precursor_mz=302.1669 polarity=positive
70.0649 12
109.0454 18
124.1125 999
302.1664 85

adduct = [M+H]+
formula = C17H20FN3O
smiles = C=C(C)CN1CCCC1c1nc(Cc2ccc(F)cc2)no1
instrument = Bruker timsTOF Pro 2
collision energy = 20 eV
ccs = 171.2
